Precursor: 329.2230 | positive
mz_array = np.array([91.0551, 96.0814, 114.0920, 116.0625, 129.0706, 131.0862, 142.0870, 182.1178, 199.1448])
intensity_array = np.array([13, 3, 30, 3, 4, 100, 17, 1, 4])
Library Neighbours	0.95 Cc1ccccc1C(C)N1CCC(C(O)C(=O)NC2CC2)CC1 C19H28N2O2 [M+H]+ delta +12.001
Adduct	[M+H]+
Formula	C20H28N2O2
Fragments	199.1448 C10H19N2O2+; 142.0870 C7H12NO2+; 131.0862 C10H11+; 129.0706 C10H9+; 116.0625 C9H8+; 114.0920 C6H12NO+; 96.0814 C6H10N+; 91.0551 C7H7+
Diagnostic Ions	91.0551 = benzyl/tropylium
Smiles	O=C(NC1CC1)C(O)C1CCN(C2CCCc3ccccc32)CC1
Instrument	Bruker timsTOF Pro 2
Collision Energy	40 eV
Ccs	177.4
